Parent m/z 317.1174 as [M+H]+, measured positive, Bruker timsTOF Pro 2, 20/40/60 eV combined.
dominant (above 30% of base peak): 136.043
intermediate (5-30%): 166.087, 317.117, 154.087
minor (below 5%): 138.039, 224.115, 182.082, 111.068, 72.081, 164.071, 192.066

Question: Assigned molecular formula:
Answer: C13H20N2O5S
Question: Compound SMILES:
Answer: O=S(=O)(CC)N(C)CC(=O)Nc1cc(OC)cc(OC)c1
Question: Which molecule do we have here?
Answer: N-(3,5-dimethoxyphenyl)-2-(N-methylethanesulfonamido)acetamide
